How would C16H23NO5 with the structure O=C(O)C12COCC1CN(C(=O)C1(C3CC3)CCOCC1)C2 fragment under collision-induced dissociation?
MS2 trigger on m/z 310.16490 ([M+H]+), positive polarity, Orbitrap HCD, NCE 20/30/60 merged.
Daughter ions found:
+++ (over 30%):
81.06960 95.08527 125.09594
++ (5 to 30%):
55.05402 67.05391 79.05395 83.04881 91.05384 107.08533 158.08113 310.16461
+ (up to 5%):
43.01774 69.06958 93.06953 97.10104 280.15516
